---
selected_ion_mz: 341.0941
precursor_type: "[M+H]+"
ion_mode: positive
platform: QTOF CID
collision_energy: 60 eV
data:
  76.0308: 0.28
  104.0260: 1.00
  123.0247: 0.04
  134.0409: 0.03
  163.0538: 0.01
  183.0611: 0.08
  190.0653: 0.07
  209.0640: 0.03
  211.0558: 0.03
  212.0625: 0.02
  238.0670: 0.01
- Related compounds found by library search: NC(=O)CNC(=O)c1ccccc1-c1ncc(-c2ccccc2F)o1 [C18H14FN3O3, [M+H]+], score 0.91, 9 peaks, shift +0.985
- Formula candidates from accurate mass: C19H17O4P (+1.1 ppm), C18H13FN2O4 (+2.6 ppm), C9H17ClN6O6 (-8.8 ppm); 101 CHNOPSFCl formulas within 10 ppm
- Neutral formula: C18H13FN2O4
- Elemental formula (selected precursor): C18H14FN2O4+
- Connectivity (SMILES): c1(-c2ncc(-c3ccccc3F)o2)ccccc1C(=O)OCC(N)=O
